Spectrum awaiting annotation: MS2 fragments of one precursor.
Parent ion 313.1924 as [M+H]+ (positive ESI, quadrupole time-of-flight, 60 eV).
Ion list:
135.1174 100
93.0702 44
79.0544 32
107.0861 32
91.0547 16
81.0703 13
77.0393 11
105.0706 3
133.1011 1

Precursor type [M+H]+; M(neutral) = 313.1924 - 1.0073 = 312.1851 Da.
Elemental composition C19H24N2O2 (+4.3 ppm, RDBE 9), picked from 25 formulas within 10 ppm.
Which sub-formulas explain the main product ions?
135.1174 C10H15+, loss of C9H10N2O2
107.0861 C8H11+, loss of C11H14N2O2
93.0702 C7H9+, loss of C12H16N2O2
81.0703 C6H9+, loss of C13H16N2O2
79.0544 C6H7+, loss of C13H18N2O2
Identified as C1C2CC3CC(C2)CC1(N(CCC#N)C(=O)c1coc(C)c1)C3 (molecular formula C19H24N2O2).
